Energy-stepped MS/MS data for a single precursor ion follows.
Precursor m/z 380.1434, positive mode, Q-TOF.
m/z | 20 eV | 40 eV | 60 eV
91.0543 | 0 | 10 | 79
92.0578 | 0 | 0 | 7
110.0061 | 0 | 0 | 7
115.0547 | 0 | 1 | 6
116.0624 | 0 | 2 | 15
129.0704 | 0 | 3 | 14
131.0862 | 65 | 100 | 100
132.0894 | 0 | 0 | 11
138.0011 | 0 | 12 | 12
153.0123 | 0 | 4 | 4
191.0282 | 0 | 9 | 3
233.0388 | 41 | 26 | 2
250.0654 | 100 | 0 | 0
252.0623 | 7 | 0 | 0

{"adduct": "[M+H]+", "fragments": "138.0011 C6H4NOS+, 131.0862 C10H11+, 129.0704 C10H9+, 116.0624 C9H8+, 91.0543 C7H7+", "formula": "C21H21N3O2S", "smiles": "o1nc(CSc2ncccc2C(=O)NC2CCCc3ccccc32)cc1C"}
